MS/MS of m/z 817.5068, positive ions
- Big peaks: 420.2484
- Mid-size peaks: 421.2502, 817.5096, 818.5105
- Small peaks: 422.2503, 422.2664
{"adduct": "[2M+Na]+", "formula": "C21H31N7O", "instrument": "Bruker timsTOF Pro 2", "collision_energy": "20 eV", "ccs": "279.8"}
